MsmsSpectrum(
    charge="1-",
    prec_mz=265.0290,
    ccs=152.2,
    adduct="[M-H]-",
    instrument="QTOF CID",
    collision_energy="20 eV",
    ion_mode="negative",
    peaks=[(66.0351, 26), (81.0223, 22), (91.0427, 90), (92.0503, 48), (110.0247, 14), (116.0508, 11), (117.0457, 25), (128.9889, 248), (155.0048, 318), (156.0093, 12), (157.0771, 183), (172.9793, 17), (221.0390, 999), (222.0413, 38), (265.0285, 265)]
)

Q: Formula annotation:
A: C11H10N2O4S
Q: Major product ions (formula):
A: 221.0390 C10H9N2O2S-, 155.0048 C6H5NO2S-, 128.9889 C4H3NO2S-, 92.0503 C6H6N-, 91.0427 C6H5N-
Q: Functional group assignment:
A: carboxylic acid, aniline nitrogen, sulfonamide, benzene ring
Q: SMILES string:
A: O=C(O)c1cc(S(=O)(=O)Nc2ccccc2)c[nH]1
